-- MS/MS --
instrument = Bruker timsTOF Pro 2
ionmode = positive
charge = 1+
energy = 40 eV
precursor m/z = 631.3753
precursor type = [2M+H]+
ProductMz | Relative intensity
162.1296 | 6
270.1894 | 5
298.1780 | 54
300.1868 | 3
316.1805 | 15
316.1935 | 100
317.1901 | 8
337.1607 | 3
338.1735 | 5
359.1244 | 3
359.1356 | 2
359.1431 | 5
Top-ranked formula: C19H25NO3. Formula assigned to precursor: C38H51N2O6+. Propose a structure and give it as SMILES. O=C(O)C1CCC(C(=O)N2CCC(Cc3ccccc3)C2)CC1.
